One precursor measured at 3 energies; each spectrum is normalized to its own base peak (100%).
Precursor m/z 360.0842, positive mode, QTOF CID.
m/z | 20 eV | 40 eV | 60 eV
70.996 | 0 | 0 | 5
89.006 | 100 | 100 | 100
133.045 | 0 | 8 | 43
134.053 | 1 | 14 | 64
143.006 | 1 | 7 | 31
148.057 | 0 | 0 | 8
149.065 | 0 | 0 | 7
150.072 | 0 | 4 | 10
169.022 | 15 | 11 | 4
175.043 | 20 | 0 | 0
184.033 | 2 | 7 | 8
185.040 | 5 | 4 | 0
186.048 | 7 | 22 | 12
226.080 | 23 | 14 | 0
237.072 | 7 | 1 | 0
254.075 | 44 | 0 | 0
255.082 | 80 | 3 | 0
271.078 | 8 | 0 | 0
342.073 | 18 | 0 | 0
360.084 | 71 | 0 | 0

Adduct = [M+H]+
Formula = C16H19ClFNO3S
Name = N-[2-(2-chloro-6-fluorophenyl)cyclopropyl]-2-(cyclopropanesulfonyl)-2-methylpropanamide
Smiles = CC(C)(C(=O)NC1CC1c1c(F)cccc1Cl)S(=O)(=O)C1CC1
